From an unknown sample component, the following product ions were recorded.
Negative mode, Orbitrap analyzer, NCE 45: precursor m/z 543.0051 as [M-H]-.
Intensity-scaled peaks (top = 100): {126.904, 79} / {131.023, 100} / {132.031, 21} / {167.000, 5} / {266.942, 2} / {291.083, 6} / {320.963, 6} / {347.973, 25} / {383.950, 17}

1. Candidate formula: C18H18ClIN6O4
2. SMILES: CNC(=O)C1OC(n2cnc3c(NCc4cccc(I)c4)nc(Cl)nc32)C(O)C1O
3. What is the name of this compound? 2-Cl-IB-Meca
